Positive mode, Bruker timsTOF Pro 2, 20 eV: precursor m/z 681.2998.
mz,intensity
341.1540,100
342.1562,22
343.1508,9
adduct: [2M+H]+
formula: C16H24N2O4S
precursor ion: C32H49N4O8S2+
rdbe: 6
